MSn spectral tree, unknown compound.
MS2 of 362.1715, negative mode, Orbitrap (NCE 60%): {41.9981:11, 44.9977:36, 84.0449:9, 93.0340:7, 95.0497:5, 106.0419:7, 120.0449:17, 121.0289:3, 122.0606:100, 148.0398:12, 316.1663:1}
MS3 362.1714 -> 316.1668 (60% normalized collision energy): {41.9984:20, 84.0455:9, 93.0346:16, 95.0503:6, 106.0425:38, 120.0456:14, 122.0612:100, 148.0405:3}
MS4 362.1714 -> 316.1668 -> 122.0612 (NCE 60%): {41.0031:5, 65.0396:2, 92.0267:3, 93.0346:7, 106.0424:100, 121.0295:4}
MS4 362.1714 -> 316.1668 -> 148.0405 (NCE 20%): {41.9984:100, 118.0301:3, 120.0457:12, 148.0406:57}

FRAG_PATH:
C18H24N3O5- -(CH2O2)-> C17H22N3O3- -(C10H14N2O2)-> C7H8NO-
C18H24N3O5- -(CH2O2)-> C17H22N3O3- -(C9H16N2O)-> C8H6NO2-
1. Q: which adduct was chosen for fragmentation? [M+HCOO]-
2. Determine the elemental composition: C17H23N3O3
3. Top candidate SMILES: O=C(NCc1cccc(O)c1)NC1CCN(C(=O)C2CC2)CC1
